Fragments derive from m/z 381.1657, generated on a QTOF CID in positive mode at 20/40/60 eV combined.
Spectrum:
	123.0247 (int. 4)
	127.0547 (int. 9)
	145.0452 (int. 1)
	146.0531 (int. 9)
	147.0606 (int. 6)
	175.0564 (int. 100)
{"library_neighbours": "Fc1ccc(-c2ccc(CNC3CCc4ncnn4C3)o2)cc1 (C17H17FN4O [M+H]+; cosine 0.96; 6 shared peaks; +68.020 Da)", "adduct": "[M+H]+", "formula": "C19H25FN2O3S", "fragments": "175.0564 C11H8FO+; 147.0606 C10H8F+; 146.0531 C10H7F+; 127.0547 C10H7+", "smiles": "C(C1CCCN(Cc2ccc(-c3ccc(F)cc3)o2)C1)N(C)S(C)(=O)=O"}
